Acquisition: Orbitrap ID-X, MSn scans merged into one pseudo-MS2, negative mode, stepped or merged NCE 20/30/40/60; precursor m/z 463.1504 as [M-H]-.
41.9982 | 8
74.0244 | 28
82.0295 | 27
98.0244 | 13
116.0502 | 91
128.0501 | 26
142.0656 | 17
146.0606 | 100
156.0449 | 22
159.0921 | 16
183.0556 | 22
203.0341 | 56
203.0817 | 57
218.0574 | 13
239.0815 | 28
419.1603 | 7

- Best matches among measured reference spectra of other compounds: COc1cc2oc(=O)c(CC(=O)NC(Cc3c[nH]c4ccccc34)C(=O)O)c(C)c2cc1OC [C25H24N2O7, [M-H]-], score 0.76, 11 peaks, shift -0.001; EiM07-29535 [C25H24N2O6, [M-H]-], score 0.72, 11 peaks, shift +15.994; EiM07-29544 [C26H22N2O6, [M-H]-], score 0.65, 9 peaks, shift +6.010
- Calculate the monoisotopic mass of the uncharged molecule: 464.1584
- Which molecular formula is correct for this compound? C25H24N2O7
- Is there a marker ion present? 74.0244 = glycinate, 41.9982 = cyanate
- Molecule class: Organic acids and derivatives / Carboxylic acids and derivatives
- Groups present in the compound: carboxylic acid, amide, methoxy, benzene ring, indole
- Putative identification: EiM07-20344
- Best-matching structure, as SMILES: COc1cc(OC)c2c(C)c(CC(=O)NC(Cc3c[nH]c4ccccc34)C(=O)O)c(=O)oc2c1
